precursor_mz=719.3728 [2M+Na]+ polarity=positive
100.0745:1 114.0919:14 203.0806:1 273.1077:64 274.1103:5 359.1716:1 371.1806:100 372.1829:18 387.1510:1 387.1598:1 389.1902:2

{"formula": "C16H24N6O3", "smiles": "COC1(c2noc(-c3cn(CCN4CCOCC4)nn3)n2)CCCC1", "name": "4-(2-{4-[3-(1-methoxycyclopentyl)-1,2,4-oxadiazol-5-yl]-1H-1,2,3-triazol-1-yl}ethyl)morpholine", "instrument": "Bruker timsTOF Pro 2", "collision_energy": "40 eV", "ccs": "268.5"}
